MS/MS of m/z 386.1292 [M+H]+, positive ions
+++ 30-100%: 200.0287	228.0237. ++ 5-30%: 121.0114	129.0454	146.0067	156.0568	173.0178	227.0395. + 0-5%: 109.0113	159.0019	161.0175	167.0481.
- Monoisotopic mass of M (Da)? 385.1209
- Molecular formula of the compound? C18H19N5O3S
- Exercise: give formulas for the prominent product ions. 228.0237 C11H6N3OS+, 227.0395 C11H7N4S+, 200.0287 C10H6N3S+
- Functional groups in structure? amide, carbamate, thiophene, pyrazole, pyrimidine
- Resolved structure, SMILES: CC(C)NC(=O)OC1CN(C(=O)c2cnn3c(-c4cccs4)ccnc23)C1
- Exam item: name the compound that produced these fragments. 1-[7-(thiophen-2-yl)pyrazolo[1,5-a]pyrimidine-3-carbonyl]azetidin-3-yl N-(propan-2-yl)carbamate
- Which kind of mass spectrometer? Bruker timsTOF Pro 2
- CE: 60 eV
- Collision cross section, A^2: 193.7
